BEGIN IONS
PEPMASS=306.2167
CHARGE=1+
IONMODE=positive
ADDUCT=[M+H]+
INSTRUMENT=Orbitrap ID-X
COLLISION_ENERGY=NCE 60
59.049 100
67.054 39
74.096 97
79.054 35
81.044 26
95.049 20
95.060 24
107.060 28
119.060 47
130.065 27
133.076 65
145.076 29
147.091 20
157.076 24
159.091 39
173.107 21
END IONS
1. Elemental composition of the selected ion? C17H28N3O2+
2. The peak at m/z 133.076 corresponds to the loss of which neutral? C9H19NO2
3. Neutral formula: C17H27N3O2
4. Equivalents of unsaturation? 6
5. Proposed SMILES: CCN(CC)C(=O)C1C2CCC1(c1ccnn1CCOC)C2
6. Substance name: N,N-diethyl-1-[1-(2-methoxyethyl)-1H-pyrazol-5-yl]bicyclo[2.1.1]hexane-5-carboxamide
